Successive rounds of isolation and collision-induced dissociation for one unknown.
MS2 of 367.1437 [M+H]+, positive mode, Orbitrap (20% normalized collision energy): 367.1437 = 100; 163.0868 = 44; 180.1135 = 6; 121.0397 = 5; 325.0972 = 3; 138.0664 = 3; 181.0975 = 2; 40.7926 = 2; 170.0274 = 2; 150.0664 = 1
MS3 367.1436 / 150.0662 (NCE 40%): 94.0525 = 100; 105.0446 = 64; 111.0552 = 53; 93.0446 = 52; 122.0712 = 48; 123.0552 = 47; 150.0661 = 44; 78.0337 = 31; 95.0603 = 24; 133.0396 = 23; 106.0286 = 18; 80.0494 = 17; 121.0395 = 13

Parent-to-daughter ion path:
C16H23N4O4S+, minus C9H15NO3S gives C7H8N3O+
{"formula": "C16H22N4O4S", "smiles": "CC(C)Nc1ccc(C(=O)N2CC3(C2)C(C(N)=O)CCS3(=O)=O)cn1"}
